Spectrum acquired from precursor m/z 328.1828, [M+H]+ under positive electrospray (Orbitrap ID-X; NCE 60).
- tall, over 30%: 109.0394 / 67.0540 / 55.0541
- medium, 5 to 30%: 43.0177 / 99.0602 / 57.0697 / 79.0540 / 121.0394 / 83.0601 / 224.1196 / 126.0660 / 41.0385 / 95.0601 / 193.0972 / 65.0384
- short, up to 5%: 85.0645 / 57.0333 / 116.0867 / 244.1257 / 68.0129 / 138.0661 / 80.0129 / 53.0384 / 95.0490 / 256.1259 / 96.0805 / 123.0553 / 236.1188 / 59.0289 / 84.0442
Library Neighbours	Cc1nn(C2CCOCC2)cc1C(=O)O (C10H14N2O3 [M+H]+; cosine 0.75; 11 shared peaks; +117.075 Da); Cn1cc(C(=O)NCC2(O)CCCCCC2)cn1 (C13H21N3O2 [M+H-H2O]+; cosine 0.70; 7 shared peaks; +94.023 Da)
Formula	C16H23F2N3O2
Precursor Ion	C16H24F2N3O2+
Fragments	109.0394 C5H5N2O+, 67.0540 C5H7+, 55.0541 C4H7+
Diagnostic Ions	57.0697 = butyl cation
Smiles	Cc1c(C(=O)NC2CCC(F)(F)CC2)cnn1C1CCOCC1
